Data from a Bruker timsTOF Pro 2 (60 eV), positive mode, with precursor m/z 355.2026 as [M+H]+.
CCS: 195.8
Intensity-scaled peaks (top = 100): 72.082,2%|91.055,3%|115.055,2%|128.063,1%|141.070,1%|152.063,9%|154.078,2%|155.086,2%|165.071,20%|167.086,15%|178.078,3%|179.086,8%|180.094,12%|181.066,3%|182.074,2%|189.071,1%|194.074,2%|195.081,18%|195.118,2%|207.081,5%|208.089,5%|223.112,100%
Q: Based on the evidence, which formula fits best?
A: C21H26N2O3
Q: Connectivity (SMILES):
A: CC1Cc2cc(-c3ccc(CNC(=O)NCC(C)(C)O)cc3)ccc2O1
Q: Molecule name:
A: 3-(2-hydroxy-2-methylpropyl)-1-{[4-(2-methyl-2,3-dihydro-1-benzofuran-5-yl)phenyl]methyl}urea
